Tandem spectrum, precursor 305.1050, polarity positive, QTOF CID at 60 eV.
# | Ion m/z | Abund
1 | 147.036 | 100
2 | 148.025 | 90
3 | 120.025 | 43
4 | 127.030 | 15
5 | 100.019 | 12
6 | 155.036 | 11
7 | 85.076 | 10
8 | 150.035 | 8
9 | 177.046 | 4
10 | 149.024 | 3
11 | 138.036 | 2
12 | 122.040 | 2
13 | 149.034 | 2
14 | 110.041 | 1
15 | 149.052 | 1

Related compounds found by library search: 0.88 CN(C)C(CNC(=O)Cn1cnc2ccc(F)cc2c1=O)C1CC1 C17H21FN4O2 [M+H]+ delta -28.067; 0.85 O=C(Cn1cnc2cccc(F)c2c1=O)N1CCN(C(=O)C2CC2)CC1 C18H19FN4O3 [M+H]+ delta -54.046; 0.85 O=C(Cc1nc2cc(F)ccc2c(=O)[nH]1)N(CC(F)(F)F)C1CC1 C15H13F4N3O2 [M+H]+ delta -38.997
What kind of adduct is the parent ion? [M+H]+
Molecule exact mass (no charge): 304.0972
Molecular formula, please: C14H13FN4O3
Assign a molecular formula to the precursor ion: C14H14FN4O3+
Label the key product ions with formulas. 177.046 C9H6FN2O+, 147.036 C8H4FN2+, 85.076 C4H9N2+
Give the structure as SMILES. O=C1CN(C(=O)Cn2cnc3c(F)cccc3c2=O)CCN1
